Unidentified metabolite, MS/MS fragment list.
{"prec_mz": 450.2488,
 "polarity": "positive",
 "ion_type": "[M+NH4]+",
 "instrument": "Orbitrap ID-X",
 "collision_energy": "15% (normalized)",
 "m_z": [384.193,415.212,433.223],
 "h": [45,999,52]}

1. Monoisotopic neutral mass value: 432.2148
2. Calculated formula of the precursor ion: C24H36NO7+
3. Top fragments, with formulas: 433.223 C24H33O7+, 415.212 C24H31O6+, 384.193 C23H28O5+
4. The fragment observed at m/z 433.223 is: C24H33O7+
5. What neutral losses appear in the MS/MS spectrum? H3N (ammonia from the adduct) to 433.223
6. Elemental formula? C24H32O7
7. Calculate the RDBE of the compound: 9
8. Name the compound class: Phenylpropanoids and polyketides > Tannins > Hydrolyzable tannins
9. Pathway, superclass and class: Shikimates and Phenylpropanoids / Lignans / Dibenzocyclooctadienes lignans
10. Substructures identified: alcohol, methoxy, benzene ring
11. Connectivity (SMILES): COc1cc2c(c(OC)c1OC)-c1c(cc(OC)c(OC)c1OC)CC(C)(O)C(C)C2
12. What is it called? Schisandrin
